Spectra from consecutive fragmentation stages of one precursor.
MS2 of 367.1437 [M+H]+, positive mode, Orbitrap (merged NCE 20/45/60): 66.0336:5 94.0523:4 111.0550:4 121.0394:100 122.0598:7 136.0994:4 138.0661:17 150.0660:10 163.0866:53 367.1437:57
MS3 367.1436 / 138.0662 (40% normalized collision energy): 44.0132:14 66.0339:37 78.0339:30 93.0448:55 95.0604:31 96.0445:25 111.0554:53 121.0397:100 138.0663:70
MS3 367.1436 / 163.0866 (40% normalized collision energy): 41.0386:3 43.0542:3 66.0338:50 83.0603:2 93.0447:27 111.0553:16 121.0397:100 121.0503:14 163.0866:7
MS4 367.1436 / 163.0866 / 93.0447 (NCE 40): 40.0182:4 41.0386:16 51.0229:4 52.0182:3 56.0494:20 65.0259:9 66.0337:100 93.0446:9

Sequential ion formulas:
C16H23N4O4S+, minus C7H12N2O3S gives C9H11N2O+, minus C4H6O gives C5H5N2+
1. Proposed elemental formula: C16H22N4O4S
2. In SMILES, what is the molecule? O=S1(=O)CCC(C(N)=O)C12CN(C(=O)c1ccc(NC(C)C)nc1)C2
